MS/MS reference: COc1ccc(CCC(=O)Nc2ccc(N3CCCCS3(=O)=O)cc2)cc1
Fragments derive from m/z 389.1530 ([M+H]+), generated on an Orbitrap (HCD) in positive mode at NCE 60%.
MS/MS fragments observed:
91.0538 21
108.0677 56
121.0643 999
133.0757 28
134.0833 235
227.0842 20
